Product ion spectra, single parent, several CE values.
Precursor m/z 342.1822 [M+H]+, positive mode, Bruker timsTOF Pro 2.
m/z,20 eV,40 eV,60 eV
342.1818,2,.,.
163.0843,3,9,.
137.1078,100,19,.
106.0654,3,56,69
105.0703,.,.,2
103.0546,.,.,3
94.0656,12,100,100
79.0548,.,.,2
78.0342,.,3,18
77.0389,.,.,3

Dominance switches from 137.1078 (C8H13N2+) to 94.0656 (C6H8N+) across the collision energy range.
Fragments	137.1078 C8H13N2+, 106.0654 C7H8N+, 94.0656 C6H8N+, 78.0342 C5H4N+
Formula	C19H23N3O3
Smiles	O1CC(NC(=O)N(C)CCc2ccccn2)Cc2cccc(OC)c21
